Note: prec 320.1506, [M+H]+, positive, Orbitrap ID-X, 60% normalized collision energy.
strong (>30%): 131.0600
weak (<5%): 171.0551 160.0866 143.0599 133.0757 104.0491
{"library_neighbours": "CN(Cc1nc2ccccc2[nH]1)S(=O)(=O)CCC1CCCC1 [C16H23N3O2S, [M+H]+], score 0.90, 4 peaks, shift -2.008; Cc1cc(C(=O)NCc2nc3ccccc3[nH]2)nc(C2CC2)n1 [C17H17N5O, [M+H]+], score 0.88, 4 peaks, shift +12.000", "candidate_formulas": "C18H17N5O (0.0 ppm), C10H18F5N5O (+0.5 ppm), C13H17F4N5 (+4.1 ppm), C15H23F2NO2S (+4.9 ppm); 18 CHNOPSFCl formulas within 5 ppm", "formula": "C18H17N5O", "precursor_ion": "C18H18N5O+", "fragments": "133.0757 C8H9N2+; 131.0600 C8H7N2+", "smiles": "c1cccc2nc(C)n(Cc3nc4ccccc4n3CC(N)=O)c12"}
